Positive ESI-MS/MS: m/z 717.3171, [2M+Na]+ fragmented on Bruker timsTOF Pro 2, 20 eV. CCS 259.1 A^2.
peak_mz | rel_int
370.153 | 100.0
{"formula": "C21H21N3O2", "fragments": "370.153 C21H21N3NaO2+"}
